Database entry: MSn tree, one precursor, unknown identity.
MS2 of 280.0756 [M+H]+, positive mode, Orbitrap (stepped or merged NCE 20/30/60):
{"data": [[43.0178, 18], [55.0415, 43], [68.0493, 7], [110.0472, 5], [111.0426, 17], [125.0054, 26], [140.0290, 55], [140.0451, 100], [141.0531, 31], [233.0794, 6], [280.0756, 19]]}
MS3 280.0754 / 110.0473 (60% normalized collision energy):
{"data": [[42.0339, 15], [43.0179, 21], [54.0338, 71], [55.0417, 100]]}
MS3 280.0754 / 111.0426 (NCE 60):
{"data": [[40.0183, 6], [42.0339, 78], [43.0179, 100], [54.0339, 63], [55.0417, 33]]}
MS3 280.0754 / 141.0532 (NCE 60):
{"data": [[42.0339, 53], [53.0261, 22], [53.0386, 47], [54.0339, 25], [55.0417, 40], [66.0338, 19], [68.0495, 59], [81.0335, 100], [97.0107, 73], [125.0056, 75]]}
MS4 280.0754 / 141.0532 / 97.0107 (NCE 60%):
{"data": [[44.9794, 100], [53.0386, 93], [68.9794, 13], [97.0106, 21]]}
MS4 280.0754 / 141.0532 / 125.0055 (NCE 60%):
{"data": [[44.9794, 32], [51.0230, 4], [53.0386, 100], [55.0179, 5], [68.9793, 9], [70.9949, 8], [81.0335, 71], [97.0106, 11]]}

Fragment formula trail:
C12H14N3O3S+, minus C7H8NO2S gives C5H6N2O+
C12H14N3O3S+, minus C8H9O2S gives C4H5N3O+
C12H14N3O3S+, minus C7H7OS gives C5H7N3O2+
FORMULA	C12H13N3O3S
SMILES	CSc1ccc(OCc2ncc([N+](=O)[O-])n2C)cc1
NAME	Fexinidazole
